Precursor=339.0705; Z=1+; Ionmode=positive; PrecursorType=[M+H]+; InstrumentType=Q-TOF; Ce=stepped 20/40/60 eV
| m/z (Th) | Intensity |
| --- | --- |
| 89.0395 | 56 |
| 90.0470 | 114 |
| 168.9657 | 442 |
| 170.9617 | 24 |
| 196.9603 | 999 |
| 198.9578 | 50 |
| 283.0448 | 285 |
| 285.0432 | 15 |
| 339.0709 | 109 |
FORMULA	C15H19BrN2O2
SMILES	CCC(=O)N1CCN(C(=O)c2cc(C)cc(Br)c2)CC1
